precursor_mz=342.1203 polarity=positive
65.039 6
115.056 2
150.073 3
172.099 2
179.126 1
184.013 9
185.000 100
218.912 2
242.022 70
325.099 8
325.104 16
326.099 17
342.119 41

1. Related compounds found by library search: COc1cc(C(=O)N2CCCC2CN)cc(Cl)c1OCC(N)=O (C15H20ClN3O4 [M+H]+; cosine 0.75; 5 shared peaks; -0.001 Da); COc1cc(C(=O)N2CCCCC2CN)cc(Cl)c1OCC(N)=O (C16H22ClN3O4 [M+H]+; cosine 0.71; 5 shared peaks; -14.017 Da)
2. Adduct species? [M+H]+
3. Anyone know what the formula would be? C15H20ClN3O4
4. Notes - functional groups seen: amide, methoxy, primary amine, benzene ring, piperidine, aryl chloride
5. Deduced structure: COc1cc(C(=O)N2CCCC(N)C2)cc(Cl)c1OCC(N)=O
6. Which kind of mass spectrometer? Bruker timsTOF Pro 2
7. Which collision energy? 20/40/60 eV combined
8. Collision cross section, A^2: 205.2
